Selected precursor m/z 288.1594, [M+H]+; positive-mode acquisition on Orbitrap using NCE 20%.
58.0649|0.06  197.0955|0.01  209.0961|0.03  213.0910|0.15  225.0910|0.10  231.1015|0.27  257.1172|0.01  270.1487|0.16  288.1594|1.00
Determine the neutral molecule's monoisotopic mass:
287.1521
Molecular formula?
C17H21NO3
Origin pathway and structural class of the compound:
Alkaloids / Tyrosine alkaloids
Predicted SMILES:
COc1ccc2c3c1OC1CC(O)C=CC31CCN(C)C2
Identified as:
galanthamine
Q: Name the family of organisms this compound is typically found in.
Amaryllidaceae
